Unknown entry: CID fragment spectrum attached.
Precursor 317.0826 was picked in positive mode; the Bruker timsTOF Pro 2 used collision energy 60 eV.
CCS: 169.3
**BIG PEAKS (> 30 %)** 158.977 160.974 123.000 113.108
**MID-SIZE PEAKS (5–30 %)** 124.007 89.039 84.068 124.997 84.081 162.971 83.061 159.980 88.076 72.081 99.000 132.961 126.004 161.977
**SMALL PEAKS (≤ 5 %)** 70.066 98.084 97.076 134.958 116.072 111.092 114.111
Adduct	[M+H]+
Formula	C14H18Cl2N2O2
Name	2-{4-[(2,3-dichlorophenyl)methyl]piperazin-1-yl}propanoic acid
Smiles	CC(C(=O)O)N1CCN(Cc2cccc(Cl)c2Cl)CC1
